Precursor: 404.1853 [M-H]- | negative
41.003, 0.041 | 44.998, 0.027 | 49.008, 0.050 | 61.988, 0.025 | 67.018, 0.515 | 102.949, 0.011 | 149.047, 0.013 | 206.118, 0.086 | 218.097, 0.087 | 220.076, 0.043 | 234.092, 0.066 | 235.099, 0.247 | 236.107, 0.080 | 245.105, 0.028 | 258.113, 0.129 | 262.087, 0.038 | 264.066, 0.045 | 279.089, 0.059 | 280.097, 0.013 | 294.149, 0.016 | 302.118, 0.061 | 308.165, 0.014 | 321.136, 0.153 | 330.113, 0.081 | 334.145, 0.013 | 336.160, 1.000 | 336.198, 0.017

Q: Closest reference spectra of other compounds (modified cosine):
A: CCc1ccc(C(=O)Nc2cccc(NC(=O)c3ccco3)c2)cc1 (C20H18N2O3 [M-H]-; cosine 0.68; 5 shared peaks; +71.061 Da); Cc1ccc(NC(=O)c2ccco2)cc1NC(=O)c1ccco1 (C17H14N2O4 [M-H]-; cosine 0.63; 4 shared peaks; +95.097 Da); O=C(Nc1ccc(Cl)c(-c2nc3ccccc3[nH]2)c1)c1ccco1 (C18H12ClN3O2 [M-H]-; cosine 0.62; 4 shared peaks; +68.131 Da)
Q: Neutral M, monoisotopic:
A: 405.1940
Q: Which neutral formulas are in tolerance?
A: C14H29F2N3O8 (+0.8 ppm), C17H34ClF2NO3S (+2.4 ppm), C25H27NO4 (-3.5 ppm), C15H31ClF3N5S (-3.7 ppm); 47 CHNOPSFCl formulas within 5 ppm
Q: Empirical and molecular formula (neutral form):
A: C25H27NO4
Q: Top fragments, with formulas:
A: 336.160 C21H22NO3-; 321.136 C20H19NO3-; 67.018 C4H3O-
Q: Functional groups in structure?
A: ester, ketone, benzene ring, furan
Q: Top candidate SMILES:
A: CCCCOC(=O)C1=C(C)NC2=C(C(=O)CC(c3ccccc3)C2)C1c1ccco1
Q: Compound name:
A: butyl 4-(furan-2-yl)-2-methyl-5-oxo-7-phenyl-1,4,5,6,7,8-hexahydroquinoline-3-carboxylate
Q: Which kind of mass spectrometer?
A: Orbitrap ID-X
Q: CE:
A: NCE 45
